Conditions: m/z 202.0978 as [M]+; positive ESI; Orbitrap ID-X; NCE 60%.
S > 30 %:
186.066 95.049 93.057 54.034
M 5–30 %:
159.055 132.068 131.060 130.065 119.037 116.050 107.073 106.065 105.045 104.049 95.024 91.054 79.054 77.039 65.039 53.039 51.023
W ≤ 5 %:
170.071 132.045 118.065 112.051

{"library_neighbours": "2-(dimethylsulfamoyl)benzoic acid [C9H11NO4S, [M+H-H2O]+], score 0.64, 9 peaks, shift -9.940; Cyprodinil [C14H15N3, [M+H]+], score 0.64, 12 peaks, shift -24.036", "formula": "C11H12N3O+", "fragments": "186.066 C10H8N3O+; 170.071 C10H8N3+; 112.051 C4H6N3O+; 95.024 C4H3N2O+; 79.054 C6H7+; 77.039 C6H5+", "diagnostic_ions": "77.039 = phenyl", "groups": "methoxy; benzene ring", "smiles": "COc1cc(N)cn[n+]1-c1ccccc1", "name": "amezinium"}
